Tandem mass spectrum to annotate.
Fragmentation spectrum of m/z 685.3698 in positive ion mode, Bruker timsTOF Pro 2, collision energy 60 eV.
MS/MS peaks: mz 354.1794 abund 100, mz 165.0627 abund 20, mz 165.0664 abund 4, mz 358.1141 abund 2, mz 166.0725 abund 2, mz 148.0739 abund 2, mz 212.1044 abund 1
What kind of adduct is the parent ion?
[2M+Na]+
From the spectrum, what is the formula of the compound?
C18H25N3O3
2D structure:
CC(NC(=O)N1CC2COCC2(c2ccccc2)C1)C(=O)N(C)C
Title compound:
(2S)-2-{[(3aRS,6aRS)-3a-phenyl-hexahydro-1H-furo[3,4-c]pyrrole-5-carbonyl]amino}-N,N-dimethylpropanamide
